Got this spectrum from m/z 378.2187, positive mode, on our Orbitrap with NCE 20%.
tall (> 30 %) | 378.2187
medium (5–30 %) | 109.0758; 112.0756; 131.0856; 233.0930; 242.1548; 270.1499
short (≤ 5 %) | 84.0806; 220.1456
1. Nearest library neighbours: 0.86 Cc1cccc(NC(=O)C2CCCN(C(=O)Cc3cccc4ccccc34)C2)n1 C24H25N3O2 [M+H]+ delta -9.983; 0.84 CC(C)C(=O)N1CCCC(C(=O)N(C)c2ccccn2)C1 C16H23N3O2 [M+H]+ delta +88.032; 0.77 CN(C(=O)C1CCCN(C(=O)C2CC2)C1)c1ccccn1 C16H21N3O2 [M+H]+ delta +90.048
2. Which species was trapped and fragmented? [M+H]+
3. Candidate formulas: C23H27N3O2 (+2.9 ppm), C15H32ClN7S (-3.8 ppm), C10H29F2N9O2S (-5.0 ppm); 25 CHNOPSFCl formulas within 5 ppm
4. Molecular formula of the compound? C23H27N3O2
5. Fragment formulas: 270.1499 C17H20NO2+, 131.0856 C10H11+, 112.0756 C6H10NO+
6. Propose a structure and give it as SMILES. Cc1ccc(NC(=O)C2CCCN(C(=O)C3(c4ccccc4)CCC3)C2)nc1
